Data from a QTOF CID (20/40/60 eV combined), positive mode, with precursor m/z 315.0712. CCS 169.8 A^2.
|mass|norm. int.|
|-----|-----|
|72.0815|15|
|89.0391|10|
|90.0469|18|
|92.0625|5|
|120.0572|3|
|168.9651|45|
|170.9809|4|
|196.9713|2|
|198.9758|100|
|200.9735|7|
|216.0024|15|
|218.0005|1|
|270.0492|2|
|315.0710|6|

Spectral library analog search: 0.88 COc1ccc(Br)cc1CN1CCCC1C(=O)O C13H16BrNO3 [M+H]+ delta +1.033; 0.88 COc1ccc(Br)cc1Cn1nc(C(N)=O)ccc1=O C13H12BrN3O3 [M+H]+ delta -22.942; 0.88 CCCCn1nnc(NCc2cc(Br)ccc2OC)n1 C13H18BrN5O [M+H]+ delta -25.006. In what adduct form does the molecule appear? [M+H]+. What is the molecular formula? C13H19BrN2O2. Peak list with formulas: 216.0024 C8H11BrNO+, 198.9758 C8H8BrO+, 170.9809 C7H8Br+, 168.9651 C7H6Br+, 92.0625 C7H8+, 90.0469 C7H6+, 89.0391 C7H5+, 72.0815 C4H10N+. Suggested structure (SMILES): C(NC(=O)C(N)C(C)C)c1cc(Br)ccc1OC.
